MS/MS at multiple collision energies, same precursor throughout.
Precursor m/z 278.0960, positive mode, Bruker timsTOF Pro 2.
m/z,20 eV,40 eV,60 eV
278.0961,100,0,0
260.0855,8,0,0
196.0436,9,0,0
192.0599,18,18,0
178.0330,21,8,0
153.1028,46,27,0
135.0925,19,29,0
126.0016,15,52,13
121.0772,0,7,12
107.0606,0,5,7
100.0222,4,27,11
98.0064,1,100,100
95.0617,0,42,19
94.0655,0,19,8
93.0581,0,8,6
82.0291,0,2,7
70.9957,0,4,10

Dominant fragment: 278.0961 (C13H16N3O2S+) at low energy, 98.0064 (C4H4NS+) at high energy.
Which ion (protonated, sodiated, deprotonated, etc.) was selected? [M+H]+. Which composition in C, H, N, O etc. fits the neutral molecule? C13H15N3O2S. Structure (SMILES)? c1nn(C)cc1C1OCCC1C(=O)Nc1ccsc1.
